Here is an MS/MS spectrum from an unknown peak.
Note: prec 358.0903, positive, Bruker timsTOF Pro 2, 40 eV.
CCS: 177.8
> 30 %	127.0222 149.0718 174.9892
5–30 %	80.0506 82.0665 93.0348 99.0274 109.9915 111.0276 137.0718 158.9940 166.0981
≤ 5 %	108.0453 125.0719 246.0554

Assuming [M+H]+, subtracting the adduct gives 358.0903 - 1.0073 = 357.0830 Da for the neutral.
Q: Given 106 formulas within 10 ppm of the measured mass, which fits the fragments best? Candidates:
C11H20FN3O5S2 +0.5 ppm, 100%
C12H24NO5PS2 -0.9 ppm, 100%
C12H13F2N7O2S +3.0 ppm, 100%
C14H19N3O4S2 +3.7 ppm, 100%
Coverage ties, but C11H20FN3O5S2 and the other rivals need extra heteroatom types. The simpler C14H19N3O4S2 is right (+3.7 ppm; RDBE 7).
Sub-formulas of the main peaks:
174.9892 C6H7O2S2+, loss of C8H13N3O2
166.0981 C8H12N3O+, loss of C6H8O3S2
158.9940 C6H7OS2+, loss of C8H13N3O3
149.0718 C8H9N2O+, loss of C6H11NO3S2
137.0718 C7H9N2O+, loss of C7H11NO3S2
111.0276 C6H7S+, loss of C8H13N3O4S
99.0274 C5H7S+, loss of C9H13N3O4S
82.0665 C5H8N+, loss of C9H12N2O4S2
80.0506 C5H6N+, loss of C9H14N2O4S2
Record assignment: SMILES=s1c(S(=O)(=O)NCC2CCC(c3nc(C)no3)O2)cc(C)c1C; formula=C14H19N3O4S2
